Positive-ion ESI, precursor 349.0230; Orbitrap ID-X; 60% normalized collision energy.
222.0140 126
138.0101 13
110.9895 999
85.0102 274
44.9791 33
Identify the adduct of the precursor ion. [M+H]+
Neutral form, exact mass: 348.0158
Empirical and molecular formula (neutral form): C16H13ClN2OS2
Molecular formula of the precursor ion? C16H14ClN2OS2+
Resolved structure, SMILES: O=C(NCCc1csc(-c2ccc(Cl)cc2)n1)c1cccs1
